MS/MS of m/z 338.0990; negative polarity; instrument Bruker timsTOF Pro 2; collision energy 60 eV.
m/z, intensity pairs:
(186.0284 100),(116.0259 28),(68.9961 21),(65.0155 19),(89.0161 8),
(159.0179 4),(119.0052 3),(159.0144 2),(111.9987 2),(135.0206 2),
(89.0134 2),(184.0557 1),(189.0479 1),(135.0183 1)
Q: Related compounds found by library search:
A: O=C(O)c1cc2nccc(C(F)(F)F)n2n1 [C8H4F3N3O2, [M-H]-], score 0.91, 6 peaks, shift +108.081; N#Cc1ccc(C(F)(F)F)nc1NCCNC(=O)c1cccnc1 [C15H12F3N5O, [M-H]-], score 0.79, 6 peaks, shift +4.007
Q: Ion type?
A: [M-H]-
Q: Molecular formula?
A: C13H12F3N7O
Q: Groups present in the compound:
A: amide, pyrazole, pyrimidine, trifluoromethyl
Q: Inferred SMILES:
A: CCn1nncc1CNC(=O)c1cc2nccc(C(F)(F)F)n2n1
